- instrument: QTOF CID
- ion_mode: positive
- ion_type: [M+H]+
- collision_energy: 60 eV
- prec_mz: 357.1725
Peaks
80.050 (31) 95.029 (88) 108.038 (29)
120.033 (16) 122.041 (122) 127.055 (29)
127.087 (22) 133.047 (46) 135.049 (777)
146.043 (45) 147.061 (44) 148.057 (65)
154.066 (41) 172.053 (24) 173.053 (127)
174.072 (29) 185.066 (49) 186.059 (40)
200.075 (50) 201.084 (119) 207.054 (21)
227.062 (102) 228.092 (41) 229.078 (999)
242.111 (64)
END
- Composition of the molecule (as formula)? C19H21FN4O2
- Please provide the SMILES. C(=O)(c1nn(-c2ccccc2F)c2c1CCC2)N1CCCN(C)C(=O)C1
